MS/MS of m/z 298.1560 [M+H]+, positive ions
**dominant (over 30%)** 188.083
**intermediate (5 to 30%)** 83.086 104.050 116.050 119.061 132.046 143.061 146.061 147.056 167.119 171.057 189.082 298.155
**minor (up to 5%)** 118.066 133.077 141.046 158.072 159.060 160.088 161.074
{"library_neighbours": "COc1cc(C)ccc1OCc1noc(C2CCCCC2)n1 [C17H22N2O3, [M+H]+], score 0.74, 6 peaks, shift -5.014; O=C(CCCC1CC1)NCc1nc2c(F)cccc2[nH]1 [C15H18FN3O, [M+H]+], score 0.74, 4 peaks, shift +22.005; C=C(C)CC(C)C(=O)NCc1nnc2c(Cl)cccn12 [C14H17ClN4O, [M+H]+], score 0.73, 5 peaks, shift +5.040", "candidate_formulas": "C10H19N9S (+1.0 ppm), C17H19N3O2 (+3.4 ppm), C11H21F2N3O4 (-4.3 ppm); 21 CHNOPSFCl formulas within 10 ppm", "formula": "C17H19N3O2", "precursor_ion": "C17H20N3O2+", "fragments": "188.083 C10H10N3O+; 167.119 C9H15N2O+; 147.056 C8H7N2O+; 132.046 C8H6NO+; 104.050 C7H6N+", "groups": "benzene ring, indole", "smiles": "c1cc2cc(OCc3noc(C4CCCCC4)n3)ccc2[nH]1", "instrument": "Bruker timsTOF Pro 2", "collision_energy": "20/40/60 eV combined", "ccs": "175.9"}
